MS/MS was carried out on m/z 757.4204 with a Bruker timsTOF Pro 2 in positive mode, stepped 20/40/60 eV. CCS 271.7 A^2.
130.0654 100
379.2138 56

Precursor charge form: [2M+H]+
Deduce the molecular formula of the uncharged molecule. C22H26N4O2
Compound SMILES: CCNC(=O)c1cccc(NC(=O)CN(CC)Cc2ccc3[nH]ccc3c2)c1
